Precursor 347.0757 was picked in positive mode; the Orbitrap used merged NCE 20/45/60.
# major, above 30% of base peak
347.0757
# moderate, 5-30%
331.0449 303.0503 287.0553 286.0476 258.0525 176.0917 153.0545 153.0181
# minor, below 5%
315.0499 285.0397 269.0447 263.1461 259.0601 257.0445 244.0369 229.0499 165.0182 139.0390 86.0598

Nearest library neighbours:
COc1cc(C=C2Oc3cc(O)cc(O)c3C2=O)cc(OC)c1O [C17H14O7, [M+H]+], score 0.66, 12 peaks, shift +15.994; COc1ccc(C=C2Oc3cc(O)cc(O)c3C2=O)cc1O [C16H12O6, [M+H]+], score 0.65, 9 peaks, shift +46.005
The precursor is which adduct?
[M+H]+
Formulas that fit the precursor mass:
C15H16F2O5S (-0.7 ppm), C17H14O8 (-1.3 ppm), C20H17Cl2F (-2.1 ppm); 61 CHNOPSFCl formulas within 5 ppm
Write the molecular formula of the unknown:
C17H14O8
Annotated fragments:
287.0553 C15H11O6+, 258.0525 C14H10O5+, 153.0181 C7H5O4+
Compound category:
Phenylpropanoids and polyketides > Flavonoids
Natural-product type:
Shikimates and Phenylpropanoids; Flavonoids; Flavonols
Annotation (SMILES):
COc1cc(-c2oc3cc(O)cc(O)c3c(=O)c2O)cc(OC)c1O
Library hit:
Syringetin
Natural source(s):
Pinus halepensis, Pinus brutia
